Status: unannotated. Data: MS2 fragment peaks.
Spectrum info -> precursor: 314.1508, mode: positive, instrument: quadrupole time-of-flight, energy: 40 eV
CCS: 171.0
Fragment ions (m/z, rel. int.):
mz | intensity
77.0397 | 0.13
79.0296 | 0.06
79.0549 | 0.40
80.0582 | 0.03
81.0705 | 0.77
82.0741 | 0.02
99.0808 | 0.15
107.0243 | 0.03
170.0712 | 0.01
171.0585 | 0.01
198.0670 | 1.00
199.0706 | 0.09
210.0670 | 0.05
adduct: [M+H]+
formula: C17H19N3O3
groups: amide, benzene ring
smiles: O=C(Nc1ccccc1OCC1CCCCO1)c1cnccn1
